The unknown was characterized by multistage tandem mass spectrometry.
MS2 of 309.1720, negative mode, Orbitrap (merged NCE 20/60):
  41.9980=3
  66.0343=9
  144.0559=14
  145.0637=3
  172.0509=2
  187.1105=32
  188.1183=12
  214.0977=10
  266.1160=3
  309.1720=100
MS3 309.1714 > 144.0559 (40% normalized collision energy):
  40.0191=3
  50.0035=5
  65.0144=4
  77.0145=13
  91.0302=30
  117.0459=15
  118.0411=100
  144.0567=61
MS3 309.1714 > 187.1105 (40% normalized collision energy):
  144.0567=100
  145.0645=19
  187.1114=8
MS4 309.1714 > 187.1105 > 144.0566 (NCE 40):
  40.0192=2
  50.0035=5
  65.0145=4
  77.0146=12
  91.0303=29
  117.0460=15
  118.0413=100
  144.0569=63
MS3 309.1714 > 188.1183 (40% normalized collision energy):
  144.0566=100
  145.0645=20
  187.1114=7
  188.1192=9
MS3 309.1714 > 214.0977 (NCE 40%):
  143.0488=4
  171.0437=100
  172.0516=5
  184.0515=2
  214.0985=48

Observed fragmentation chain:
C18H21N4O- -(C10H15NO)-> C8H6N3-
C18H21N4O- -(C7H8NO)-> C11H13N3- -(C3H7)-> C8H6N3-
C18H21N4O- -(C7H7NO)-> C11H14N3-
C18H21N4O- -(C6H9N)-> C12H12N3O-
1. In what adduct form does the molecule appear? [M-H]-
2. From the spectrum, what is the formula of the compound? C18H22N4O
3. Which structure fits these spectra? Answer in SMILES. CC(C)Cc1nc2ccc(NC(=O)C(C)n3cccc3)cc2[nH]1
